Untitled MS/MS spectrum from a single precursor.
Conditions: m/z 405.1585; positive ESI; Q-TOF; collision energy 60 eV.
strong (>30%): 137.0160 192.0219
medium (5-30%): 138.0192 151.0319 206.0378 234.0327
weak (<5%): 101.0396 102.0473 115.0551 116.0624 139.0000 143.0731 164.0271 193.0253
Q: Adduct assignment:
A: [M+H]+
Q: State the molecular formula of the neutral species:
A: C21H25ClN2O4
Q: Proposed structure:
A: CC1CN(C(=O)CCc2ncc(-c3ccccc3Cl)o2)CC2(CCOCC2)O1
